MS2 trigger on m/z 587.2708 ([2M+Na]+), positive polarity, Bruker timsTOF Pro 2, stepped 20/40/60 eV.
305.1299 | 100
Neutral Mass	282.1402
Formula	C14H22N2O2S
